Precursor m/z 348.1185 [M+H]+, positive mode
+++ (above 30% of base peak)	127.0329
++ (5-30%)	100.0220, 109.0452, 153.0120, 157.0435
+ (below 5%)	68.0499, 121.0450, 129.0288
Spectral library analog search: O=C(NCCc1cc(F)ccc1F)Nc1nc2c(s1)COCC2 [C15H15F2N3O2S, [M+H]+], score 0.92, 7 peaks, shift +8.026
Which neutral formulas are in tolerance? C17H18FN3O2S (+2.4 ppm), C11H20F3N3O4S (-4.1 ppm), C12H18F5N3OS (+6.2 ppm), C22H18FNS (-9.1 ppm); 77 CHNOPSFCl formulas within 10 ppm
Based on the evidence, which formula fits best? C17H18FN3O2S
Which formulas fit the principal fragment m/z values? 157.0435 C6H9N2OS+, 127.0329 C5H7N2S+, 109.0452 C7H6F+
Functional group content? urea; benzene ring; thiazole; aryl fluoride
Connectivity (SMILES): O=C(NCC1(c2cccc(F)c2)CC1)Nc1nc2c(s1)COCC2
MS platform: Bruker timsTOF Pro 2
CE: 60 eV
Collision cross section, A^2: 178.8
